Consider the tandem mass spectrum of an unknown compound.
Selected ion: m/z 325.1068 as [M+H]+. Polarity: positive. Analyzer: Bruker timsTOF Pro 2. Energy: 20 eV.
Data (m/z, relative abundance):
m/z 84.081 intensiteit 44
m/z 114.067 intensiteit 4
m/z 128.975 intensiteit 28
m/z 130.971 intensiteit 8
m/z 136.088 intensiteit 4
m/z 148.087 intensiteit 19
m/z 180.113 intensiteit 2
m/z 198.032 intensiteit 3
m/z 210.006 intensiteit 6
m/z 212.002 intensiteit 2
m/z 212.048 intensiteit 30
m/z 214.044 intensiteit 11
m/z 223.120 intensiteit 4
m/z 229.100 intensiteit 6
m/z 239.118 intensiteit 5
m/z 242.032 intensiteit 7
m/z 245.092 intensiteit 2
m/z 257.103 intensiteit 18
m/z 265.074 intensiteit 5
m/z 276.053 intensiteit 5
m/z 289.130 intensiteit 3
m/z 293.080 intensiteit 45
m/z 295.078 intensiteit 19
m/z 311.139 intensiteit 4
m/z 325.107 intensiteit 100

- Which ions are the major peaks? 293.080 C13H14ClN4O2+, 276.053 C13H11ClN3O2+, 257.103 C13H13N4O2+, 212.048 C10H11ClNO2+, 148.087 C8H10N3+, 128.975 C5H2ClO2+, 114.067 C4H8N3O+, 84.081 C5H10N+
- What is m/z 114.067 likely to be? C4H8N3O+
- Neutral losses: CH4O (methanol) to 293.080
- Molecular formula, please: C14H17ClN4O3
- What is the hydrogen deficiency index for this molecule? 8
- Best-matching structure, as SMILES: COCc1n[nH]c(C2CCCCN2C(=O)c2ccoc2Cl)n1
